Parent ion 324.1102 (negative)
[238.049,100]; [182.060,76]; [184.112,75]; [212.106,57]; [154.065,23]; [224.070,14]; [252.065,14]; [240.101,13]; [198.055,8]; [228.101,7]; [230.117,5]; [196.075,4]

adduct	[M-H]-
candidate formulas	C16H15N5O3 (0.0 ppm), C9H20F4N3O3P (-1.1 ppm), C13H24FNO3S2 (-2.1 ppm); 22 CHNOPSFCl formulas within 5 ppm
formula	C16H15N5O3
rdbe	12
smiles	c1(C(=O)c2nn[nH]n2)c(O)c2cccc3c2n(c1=O)C(C)C3(C)C
instrument	Orbitrap ID-X
collision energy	60% (normalized)
